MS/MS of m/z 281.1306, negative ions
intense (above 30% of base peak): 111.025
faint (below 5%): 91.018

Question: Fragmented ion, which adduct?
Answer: [M-H]-
Question: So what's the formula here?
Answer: C14H19FN2O3
Question: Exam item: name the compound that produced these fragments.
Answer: 2-acetamido-N-[2-(3-fluorophenoxy)butyl]acetamide
Question: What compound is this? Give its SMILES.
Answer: CCC(CNC(=O)CNC(C)=O)Oc1cccc(F)c1
Question: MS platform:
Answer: Bruker timsTOF Pro 2
Question: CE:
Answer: 40 eV
Question: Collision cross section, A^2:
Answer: 170.9
